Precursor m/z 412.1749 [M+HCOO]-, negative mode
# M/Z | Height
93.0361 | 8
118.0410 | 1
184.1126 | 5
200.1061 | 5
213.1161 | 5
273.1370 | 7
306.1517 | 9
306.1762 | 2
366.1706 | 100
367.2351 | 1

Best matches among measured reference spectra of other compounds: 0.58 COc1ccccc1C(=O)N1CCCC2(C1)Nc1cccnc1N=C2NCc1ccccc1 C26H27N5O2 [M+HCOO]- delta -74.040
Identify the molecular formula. C22H25NO4
List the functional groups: ester, amide, methoxy, benzene ring
Annotation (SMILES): COC(=O)C1(NC(=O)c2ccc(COc3ccccc3)cc2)CCCCC1
Exam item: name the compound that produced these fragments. methyl 1-[4-(phenoxymethyl)benzamido]cyclohexane-1-carboxylate
Instrument: Bruker timsTOF Pro 2
Which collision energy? stepped 20/40/60 eV
Collision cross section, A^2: 208.8
